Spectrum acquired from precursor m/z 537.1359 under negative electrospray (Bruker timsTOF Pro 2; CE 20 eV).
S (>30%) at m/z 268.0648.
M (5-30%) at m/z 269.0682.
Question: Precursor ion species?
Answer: [2M-H]-
Question: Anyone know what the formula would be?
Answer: C12H15NO4S
Question: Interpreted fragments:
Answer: 268.0648 C12H14NO4S-
